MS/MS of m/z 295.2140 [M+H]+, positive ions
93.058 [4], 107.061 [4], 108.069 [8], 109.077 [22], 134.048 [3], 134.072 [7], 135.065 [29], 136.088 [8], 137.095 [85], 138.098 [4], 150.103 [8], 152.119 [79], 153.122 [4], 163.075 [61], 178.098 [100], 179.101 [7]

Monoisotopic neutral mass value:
294.2056
Which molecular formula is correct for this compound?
C15H26N4O2
What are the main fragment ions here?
178.098 C9H12N3O+, 152.119 C8H14N3+, 150.103 C8H12N3+, 109.077 C6H9N2+, 108.069 C6H8N2+
What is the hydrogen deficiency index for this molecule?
5
Groups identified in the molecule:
alcohol, urea, pyridine
Assigned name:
1-[2-(dimethylamino)-6-methylpyridin-3-yl]-3-[(2S)-1-hydroxy-3,3-dimethylbutan-2-yl]urea
Connectivity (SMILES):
Cc1ccc(NC(=O)NC(CO)C(C)(C)C)c(N(C)C)n1
Instrument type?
Bruker timsTOF Pro 2
Collision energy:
40 eV
Collision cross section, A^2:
174.1
